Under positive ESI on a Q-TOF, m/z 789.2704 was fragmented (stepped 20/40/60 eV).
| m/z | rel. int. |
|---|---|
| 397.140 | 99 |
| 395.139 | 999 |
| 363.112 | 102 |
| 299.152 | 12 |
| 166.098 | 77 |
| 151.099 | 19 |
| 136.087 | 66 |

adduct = [2M+H]+
neutral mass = 394.1311
formula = C17H22N4O5S
rdbe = 9
smiles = COCc1nc2n(n1)CCCC2NS(=O)(=O)c1ccc2c(c1)OCCCO2
